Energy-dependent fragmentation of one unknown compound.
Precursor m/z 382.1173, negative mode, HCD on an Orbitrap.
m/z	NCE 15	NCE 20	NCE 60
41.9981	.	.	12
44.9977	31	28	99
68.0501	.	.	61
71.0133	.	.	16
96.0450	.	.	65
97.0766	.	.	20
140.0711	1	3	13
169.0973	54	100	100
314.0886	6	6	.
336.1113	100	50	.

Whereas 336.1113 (C16H19ClN3O3-) is the most intense fragment under gentle conditions, 169.0973 (C8H13N2O2-) prevails under harsh ones.
What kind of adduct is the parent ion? [M+HCOO]-. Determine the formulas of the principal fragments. 336.1113 C16H19ClN3O3-; 169.0973 C8H13N2O2-; 140.0711 C7H10NO2-; 97.0766 C5H9N2-; 96.0450 C5H6NO-; 71.0133 C3H3O2-; 68.0501 C4H6N-; 41.9981 CNO-. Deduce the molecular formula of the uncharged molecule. C16H20ClN3O3. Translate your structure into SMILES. O=C1NC2(CCN(C(=O)NCc3ccccc3Cl)CC2)OC1C. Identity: N-[(2-chlorophenyl)methyl]-2-methyl-3-oxo-1-oxa-4,8-diazaspiro[4.5]decane-8-carboxamide.
